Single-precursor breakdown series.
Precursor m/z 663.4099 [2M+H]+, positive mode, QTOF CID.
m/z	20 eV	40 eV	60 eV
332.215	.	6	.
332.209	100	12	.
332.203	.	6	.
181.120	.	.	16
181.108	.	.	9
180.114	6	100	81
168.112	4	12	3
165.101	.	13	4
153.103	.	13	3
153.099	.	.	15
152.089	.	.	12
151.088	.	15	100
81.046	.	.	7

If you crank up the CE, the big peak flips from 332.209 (C17H26N5O2+) to 151.088 (C8H11N2O+).
Main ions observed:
332.209 C17H26N5O2+, 180.114 C9H14N3O+, 168.112 C8H14N3O+, 165.101 C9H13N2O+, 153.103 C8H13N2O+, 151.088 C8H11N2O+
What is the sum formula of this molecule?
C17H25N5O2
Propose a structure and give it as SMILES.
CCn1nc(C)c(C(=O)NCC2CCCOC2c2cn[nH]c2)c1C
